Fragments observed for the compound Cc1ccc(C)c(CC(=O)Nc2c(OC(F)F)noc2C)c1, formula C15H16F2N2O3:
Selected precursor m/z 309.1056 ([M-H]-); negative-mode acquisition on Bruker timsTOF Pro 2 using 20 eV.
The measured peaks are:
tall, > 30 % at m/z 187.076.
medium, 5–30 % at m/z 119.087 [C9H11-]; 123.019 [C5H3N2O2-]; 145.066 [C10H9O-]; 214.089; 309.106 [C15H15F2N2O3-].
short, ≤ 5 % at m/z 67.000 [CHF2O-]; 259.109 [C14H15N2O3-].
